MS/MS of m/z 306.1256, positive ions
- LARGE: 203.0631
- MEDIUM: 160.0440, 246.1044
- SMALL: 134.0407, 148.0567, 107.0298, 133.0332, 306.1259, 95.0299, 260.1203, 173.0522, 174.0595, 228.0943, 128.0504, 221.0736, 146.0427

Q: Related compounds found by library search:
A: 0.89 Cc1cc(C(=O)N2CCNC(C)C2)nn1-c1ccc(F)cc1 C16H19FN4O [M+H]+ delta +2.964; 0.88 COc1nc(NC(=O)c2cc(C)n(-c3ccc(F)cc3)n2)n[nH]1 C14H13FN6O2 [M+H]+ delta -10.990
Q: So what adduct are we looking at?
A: [M+H]+
Q: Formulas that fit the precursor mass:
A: C12H17F2N3O4 (-1.3 ppm), C15H16FN3O3 (+2.5 ppm), C13H18F3N3S (+3.2 ppm), C18H15N3O2 (+6.2 ppm), C10H16F5N3O2 (+6.7 ppm); 40 CHNOPSFCl formulas within 10 ppm
Q: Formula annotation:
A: C15H16FN3O3
Q: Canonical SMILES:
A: COC(=O)C(C)NC(=O)c1cc(C)n(-c2cccc(F)c2)n1
Q: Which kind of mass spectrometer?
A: Bruker timsTOF Pro 2
Q: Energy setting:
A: stepped 20/40/60 eV
Q: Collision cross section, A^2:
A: 172.5
